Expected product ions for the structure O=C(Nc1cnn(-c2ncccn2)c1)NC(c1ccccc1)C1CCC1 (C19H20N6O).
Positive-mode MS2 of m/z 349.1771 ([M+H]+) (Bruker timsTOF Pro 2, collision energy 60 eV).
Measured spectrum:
m/z 188.0576 (22) [C8H6N5O+] | m/z 161.0462 (12) | m/z 133.0520 (12) | m/z 132.0561 (11) | m/z 118.0527 (5) [C7H6N2+] | m/z 117.0448 (4) [C7H5N2+] | m/z 108.0559 (14) | m/z 106.0405 (22) | m/z 105.0450 (4) [C6H5N2+] | m/z 91.0547 (100) [C7H7+] | m/z 79.0292 (23) [C4H3N2+] | m/z 65.0390 (4) [C5H5+]
CCS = 188.5
